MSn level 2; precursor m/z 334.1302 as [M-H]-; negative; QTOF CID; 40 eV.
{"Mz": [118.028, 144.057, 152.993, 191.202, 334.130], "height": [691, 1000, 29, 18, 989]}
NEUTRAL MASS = 335.1382
FORMULA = C18H17N5O2
PRECURSOR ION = C18H16N5O2-
FRAGMENTS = 144.057 C8H6N3-
GROUPS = amide; benzene ring
SMILES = [nH]1ncnc1-c1cccc(C(=O)Nc2cccc(C(=O)N(C)C)c2)c1
